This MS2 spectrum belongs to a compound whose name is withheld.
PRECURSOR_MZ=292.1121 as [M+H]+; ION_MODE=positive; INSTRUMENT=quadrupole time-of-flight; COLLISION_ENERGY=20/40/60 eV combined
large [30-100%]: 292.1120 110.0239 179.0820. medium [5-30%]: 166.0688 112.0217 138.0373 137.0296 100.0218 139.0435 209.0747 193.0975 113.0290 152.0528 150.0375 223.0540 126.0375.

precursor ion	C14H18N3O2S+
fragments	179.0820 C9H11N2O2+; 166.0688 C9H12NS+; 110.0239 C5H4NO2+
formula	C14H17N3O2S
rdbe	8
smiles	Cc1csc(C2CCCCN2C(=O)c2cc(C)on2)n1
